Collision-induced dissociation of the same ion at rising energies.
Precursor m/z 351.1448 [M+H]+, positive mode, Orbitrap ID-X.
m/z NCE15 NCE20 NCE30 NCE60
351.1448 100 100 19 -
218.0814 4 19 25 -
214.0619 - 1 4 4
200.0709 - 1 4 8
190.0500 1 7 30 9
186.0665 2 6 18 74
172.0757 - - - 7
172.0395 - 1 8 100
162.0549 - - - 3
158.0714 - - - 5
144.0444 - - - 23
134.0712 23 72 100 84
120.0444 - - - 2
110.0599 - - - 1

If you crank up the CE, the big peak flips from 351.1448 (C19H19N4O3+) to 172.0395 (C10H6NO2+).
Fragments: 218.0814 C12H12NO3+; 190.0500 C10H8NO3+; 186.0665 C10H8N3O+; 172.0395 C10H6NO2+; 144.0444 C9H6NO+; 134.0712 C7H8N3+
Formula: C19H18N4O3
Smiles: c1ccc2nc3n(c2c1)C(=O)CC(C(=O)Nc1ccccc1OCC)N3
Name: N-(2-ethoxyphenyl)-4-oxo-1,2,3,4-tetrahydropyrimido[1,2-a]benzimidazole-2-carboxamide
